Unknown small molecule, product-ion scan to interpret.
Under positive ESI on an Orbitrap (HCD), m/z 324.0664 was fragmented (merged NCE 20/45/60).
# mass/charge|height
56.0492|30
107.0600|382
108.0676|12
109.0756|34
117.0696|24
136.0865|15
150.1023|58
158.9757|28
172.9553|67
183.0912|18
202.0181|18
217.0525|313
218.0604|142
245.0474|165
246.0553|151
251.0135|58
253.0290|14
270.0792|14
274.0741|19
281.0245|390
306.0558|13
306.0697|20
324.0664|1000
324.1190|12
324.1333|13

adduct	[M+H]+
formula	C15H15Cl2N3O
smiles	Cc1cnc(C(=CN(C)C)C(=O)c2ccc(Cl)cc2Cl)[nH]1
